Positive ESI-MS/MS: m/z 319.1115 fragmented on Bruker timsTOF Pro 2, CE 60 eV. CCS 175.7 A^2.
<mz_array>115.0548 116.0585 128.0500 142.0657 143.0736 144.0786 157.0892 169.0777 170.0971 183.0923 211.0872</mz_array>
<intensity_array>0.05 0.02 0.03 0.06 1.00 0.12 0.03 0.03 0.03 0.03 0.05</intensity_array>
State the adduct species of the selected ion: [M+H]+. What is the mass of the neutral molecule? 318.1038. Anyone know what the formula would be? C16H18N2O3S. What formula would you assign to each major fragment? 211.0872 C13H11N2O+, 143.0736 C10H9N+, 142.0657 C10H8N+. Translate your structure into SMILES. CSCCC(NC(=O)c1cc(C)nc2ccccc12)C(=O)O.
